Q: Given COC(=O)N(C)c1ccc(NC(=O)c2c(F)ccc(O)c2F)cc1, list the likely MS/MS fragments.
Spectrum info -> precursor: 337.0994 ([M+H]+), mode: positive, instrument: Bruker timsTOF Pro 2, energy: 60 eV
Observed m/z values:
Major: 101.020,129.015,157.010
Minor: 75.005,109.009,121.076
Collision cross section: 180.9
